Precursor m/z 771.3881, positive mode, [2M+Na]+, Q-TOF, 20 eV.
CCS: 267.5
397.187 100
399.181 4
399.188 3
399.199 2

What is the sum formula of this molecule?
C16H30N4O4S
